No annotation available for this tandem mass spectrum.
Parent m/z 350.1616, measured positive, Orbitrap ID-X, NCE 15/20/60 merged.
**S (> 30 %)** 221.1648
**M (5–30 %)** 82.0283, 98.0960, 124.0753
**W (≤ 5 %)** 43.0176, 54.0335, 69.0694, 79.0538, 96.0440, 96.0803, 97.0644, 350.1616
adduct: [M+H]+
formula: C18H24ClN3O2
name: 3-chloro-4-[(1-{[5-(propan-2-yl)-1,3-oxazol-4-yl]methyl}piperidin-4-yl)methoxy]pyridine
smiles: CC(C)c1ocnc1CN1CCC(COc2ccncc2Cl)CC1
